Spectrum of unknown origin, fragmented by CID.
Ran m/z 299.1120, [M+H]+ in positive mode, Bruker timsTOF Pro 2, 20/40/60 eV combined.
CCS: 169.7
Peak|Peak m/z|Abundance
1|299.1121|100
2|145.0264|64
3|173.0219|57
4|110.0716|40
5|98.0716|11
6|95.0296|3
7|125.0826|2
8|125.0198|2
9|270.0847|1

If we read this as [M+H]+, the neutral should be 299.1120 - 1.0073 = 298.1047 Da.
Taking C13H13F3N4O from the 38 candidates at 10 ppm (+1.9 ppm error, RDBE 8).
MS2 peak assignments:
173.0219 C8H4F3O+, loss of C5H10N4
145.0264 C7H4F3+, loss of C6H10N4O
110.0716 C5H8N3+, loss of C8H6F3NO
98.0716 C4H8N3+, loss of C9H6F3NO
Fragment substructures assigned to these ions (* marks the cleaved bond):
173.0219 *C(=O)c1ccc(C(F)(F)F)cc1
145.0264 *c1ccc(C(F)(F)F)cc1
110.0716 *Cc1nnc(C)n1C
98.0716 *c1nnc(C)n1C
With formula C13H13F3N4O, the structure that explains the spectrum is Cc1nnc(CNC(=O)c2ccc(C(F)(F)F)cc2)n1C.
